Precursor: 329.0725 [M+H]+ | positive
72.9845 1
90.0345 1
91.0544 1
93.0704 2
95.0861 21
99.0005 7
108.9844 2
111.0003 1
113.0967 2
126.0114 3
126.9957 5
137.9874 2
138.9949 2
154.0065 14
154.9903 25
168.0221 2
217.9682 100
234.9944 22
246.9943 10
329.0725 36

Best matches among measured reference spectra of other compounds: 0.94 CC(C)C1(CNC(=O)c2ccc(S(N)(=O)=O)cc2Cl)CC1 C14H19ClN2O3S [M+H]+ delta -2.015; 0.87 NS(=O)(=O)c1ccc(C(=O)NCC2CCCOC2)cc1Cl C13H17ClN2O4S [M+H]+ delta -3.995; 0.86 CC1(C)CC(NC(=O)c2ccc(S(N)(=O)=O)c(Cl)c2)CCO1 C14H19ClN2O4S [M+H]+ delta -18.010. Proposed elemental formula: C14H17ClN2O3S. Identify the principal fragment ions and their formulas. 246.9943 C8H8ClN2O3S+, 234.9944 C7H8ClN2O3S+, 217.9682 C7H5ClNO3S+, 154.0065 C7H5ClNO+, 95.0861 C7H11+. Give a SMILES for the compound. NS(=O)(=O)c1ccc(C(=O)N2CC3CCCCC32)c(Cl)c1. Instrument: Bruker timsTOF Pro 2. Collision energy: stepped 20/40/60 eV. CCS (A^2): 175.6.
